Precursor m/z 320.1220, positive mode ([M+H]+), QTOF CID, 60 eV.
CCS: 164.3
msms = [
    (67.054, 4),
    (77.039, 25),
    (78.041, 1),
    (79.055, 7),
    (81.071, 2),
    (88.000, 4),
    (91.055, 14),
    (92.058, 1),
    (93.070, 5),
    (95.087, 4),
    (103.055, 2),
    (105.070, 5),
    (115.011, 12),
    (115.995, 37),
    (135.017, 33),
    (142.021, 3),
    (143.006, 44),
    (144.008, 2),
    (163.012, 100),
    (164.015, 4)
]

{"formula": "C13H16F3N3O3", "groups": "amide; alcohol; imidazole; trifluoromethyl", "smiles": "O=C(NC1CC(O)C12CCOCC2)c1nc[nH]c1C(F)(F)F"}
